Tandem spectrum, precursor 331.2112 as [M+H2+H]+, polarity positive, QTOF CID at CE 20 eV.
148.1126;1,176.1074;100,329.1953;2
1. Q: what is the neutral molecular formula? C18H24N4O2
2. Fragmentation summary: 176.1074 C11H14NO+
3. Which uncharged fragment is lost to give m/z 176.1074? C7H13N3O
4. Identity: (1R,2R,3S)-3-({[2-(morpholin-4-yl)phenyl]methyl}amino)-2-(1H-pyrazol-1-yl)cyclobutan-1-ol
5. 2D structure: OC1CC(NCc2ccccc2N2CCOCC2)C1n1cccn1
